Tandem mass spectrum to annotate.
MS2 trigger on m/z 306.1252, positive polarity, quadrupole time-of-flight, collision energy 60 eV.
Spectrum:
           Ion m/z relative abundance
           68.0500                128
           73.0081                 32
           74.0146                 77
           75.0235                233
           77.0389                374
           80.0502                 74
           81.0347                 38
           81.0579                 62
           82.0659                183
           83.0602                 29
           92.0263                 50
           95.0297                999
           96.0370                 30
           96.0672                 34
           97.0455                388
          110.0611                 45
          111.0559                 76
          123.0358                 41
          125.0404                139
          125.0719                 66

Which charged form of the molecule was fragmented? [M+H]+. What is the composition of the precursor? C15H17FN3O3+. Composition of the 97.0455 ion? C6H6F+. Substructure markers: 77.0389 = phenyl. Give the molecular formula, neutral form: C15H16FN3O3. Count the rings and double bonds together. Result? 9. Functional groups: amide, benzene ring, pyrrolidine, aryl fluoride. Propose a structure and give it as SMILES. Cc1noc(C2CCN(C(=O)COc3ccccc3F)C2)n1.
